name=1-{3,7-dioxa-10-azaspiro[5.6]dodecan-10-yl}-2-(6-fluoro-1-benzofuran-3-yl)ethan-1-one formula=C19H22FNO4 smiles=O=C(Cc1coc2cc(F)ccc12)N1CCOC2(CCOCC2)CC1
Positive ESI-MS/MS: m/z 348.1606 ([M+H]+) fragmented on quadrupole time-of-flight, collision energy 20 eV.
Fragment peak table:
74.060 11 (C3H8NO+)
93.070 3 (C7H9+)
100.040 3 (C4H6NO2+)
163.055 9
172.134 4 (C9H18NO2+)
189.035 14 (C11H6FO2+)
220.078 2 (C12H11FNO2+)
221.060 4
232.077 16 (C13H11FNO2+)
238.087 37 (C12H13FNO3+)
250.088 100 (C13H13FNO3+)
318.151 4 (C18H21FNO3+)
330.150 15 (C19H21FNO3+)
348.161 68 (C19H23FNO4+)
CCS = 181.8
